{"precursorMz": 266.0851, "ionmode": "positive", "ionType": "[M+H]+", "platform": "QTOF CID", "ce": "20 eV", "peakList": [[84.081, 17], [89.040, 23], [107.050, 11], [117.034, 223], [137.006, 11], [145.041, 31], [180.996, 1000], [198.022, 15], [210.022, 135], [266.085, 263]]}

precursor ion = C13H16NO3S+
fragments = 210.022 C9H8NO3S+; 180.996 C8H5O3S+; 117.034 C8H5O+
formula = C13H15NO3S
smiles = CCC1CN(S(=O)(=O)c2cccc3ccoc23)C1
